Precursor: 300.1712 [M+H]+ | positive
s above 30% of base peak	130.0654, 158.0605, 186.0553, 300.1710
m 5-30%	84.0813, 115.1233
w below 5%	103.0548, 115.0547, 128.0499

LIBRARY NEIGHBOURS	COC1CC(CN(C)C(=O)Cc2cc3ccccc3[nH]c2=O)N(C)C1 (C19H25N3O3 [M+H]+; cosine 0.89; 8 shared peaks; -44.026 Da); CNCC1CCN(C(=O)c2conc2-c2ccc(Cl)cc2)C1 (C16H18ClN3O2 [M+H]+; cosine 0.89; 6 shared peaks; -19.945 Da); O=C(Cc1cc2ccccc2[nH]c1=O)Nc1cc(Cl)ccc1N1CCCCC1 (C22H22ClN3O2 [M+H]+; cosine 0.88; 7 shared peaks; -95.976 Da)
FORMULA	C17H21N3O2
GROUPS	amide, secondary amine, benzene ring, pyridine, piperidine
SMILES	CNC1CCCN(C(=O)Cc2cc3ccccc3[nH]c2=O)C1
NAME	3-{2-[3-(methylamino)piperidin-1-yl]-2-oxoethyl}-1,2-dihydroquinolin-2-one
INSTRUMENT	Bruker timsTOF Pro 2
COLLISION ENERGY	stepped 20/40/60 eV
CCS	169.3
